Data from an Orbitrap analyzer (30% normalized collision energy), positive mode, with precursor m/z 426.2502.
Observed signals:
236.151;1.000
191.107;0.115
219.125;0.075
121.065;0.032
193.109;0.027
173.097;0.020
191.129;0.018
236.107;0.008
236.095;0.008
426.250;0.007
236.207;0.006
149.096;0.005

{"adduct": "[M+H]+", "formula": "C23H31N5O3", "smiles": "COc1ccccc1CC(C)CC(=O)N1CCN(c2nnc(C)c(C)c2C(N)=O)CC1"}
